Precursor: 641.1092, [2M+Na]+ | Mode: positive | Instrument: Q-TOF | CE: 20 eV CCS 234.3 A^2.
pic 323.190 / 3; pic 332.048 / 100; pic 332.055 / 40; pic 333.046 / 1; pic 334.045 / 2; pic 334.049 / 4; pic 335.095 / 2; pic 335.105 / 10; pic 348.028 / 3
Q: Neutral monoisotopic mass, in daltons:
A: 309.0606
Q: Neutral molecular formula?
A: C13H15N3O2S2
Q: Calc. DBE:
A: 8
